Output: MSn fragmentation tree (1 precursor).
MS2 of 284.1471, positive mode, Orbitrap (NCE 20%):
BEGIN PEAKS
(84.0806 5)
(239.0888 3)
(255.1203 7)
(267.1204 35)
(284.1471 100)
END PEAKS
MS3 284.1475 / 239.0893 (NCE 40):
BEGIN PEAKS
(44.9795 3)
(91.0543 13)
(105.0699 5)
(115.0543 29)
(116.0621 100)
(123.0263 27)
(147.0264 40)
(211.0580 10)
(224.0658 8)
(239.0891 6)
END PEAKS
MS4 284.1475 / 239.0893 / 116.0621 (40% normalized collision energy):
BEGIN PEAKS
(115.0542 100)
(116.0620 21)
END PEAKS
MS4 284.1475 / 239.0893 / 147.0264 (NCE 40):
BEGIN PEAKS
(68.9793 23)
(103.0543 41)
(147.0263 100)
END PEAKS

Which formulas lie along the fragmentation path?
C18H22NS+, minus C2H7N gives C16H15S+, minus C7H7S gives C9H8+
C18H22NS+, minus C2H7N gives C16H15S+, minus C7H8 gives C9H7S+
{"adduct": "[M+H]+", "formula": "C18H21NS", "smiles": "Cc1ccc(Sc2ccccc2C2CCNCC2)cc1", "name": "Tedatioxetine"}
